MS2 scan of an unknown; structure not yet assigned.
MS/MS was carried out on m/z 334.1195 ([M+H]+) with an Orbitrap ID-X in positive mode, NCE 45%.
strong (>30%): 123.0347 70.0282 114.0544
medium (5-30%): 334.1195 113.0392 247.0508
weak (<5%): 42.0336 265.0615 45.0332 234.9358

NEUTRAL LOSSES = C4H9NO (morpholine) to 247.0508
FORMULA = C16H16FN3O4
SMILES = COc1cc(=O)n(-c2ccc(F)cc2)nc1C(=O)N1CCOCC1
